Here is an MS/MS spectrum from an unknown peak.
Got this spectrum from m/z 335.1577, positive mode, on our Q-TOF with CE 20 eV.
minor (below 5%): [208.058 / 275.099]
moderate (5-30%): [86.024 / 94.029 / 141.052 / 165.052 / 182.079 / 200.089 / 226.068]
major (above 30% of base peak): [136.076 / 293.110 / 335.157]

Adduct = [M+H]+
Neutral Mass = 334.1493
Formula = C18H20F2N2O2
Smiles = CC(C)n1cccc1C(=O)N1CC(O)CC1c1cc(F)ccc1F
